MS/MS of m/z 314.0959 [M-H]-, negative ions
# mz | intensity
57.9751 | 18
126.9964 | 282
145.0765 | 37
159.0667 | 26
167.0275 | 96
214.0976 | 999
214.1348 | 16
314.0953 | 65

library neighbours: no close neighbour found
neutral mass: 315.1041
candidate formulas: C9H14FN9OS (+1.8 ppm), C16H17N3O2S (-3.1 ppm), C11H20F2NO5P (-4.9 ppm); 24 CHNOPSFCl formulas within 5 ppm
formula: C16H17N3O2S
groups: amide; thioether; benzene ring; pyrimidine
smiles: Cc1cccc(C)c1NC(=O)CC1CSc2nccc(=O)n21
instrument: Orbitrap ID-X
collision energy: NCE 20
